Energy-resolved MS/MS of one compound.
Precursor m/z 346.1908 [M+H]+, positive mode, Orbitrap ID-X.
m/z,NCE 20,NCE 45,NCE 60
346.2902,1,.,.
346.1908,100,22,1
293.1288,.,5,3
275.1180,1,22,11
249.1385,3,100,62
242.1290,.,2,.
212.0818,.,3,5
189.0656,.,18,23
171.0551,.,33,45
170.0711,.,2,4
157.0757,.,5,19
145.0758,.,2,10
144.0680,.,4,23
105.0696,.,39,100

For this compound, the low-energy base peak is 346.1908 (C22H24N3O+) and the high-energy base peak is 105.0696 (C8H9+).
Which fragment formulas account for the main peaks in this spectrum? 275.1180 C18H15N2O+, 249.1385 C17H17N2+, 171.0551 C10H7N2O+, 157.0757 C10H9N2+, 145.0758 C9H9N2+, 144.0680 C9H8N2+, 105.0696 C8H9+. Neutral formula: C22H23N3O. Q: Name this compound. N-(CYCLOPROPYLMETHYL)-1-[(2-METHYLPHENYL)METHYL]-4-(PYRIDIN-4-YL)-1H-PYRROLE-2-CARBOXAMIDE. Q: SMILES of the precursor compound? c1c(-c2ccncc2)cn(Cc2ccccc2C)c1C(=O)NCC1CC1.
